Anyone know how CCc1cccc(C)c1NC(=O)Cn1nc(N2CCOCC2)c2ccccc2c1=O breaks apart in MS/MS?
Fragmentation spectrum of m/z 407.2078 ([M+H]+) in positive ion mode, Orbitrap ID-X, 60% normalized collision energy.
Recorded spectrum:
130.0286 509
217.0973 999
244.1081 180
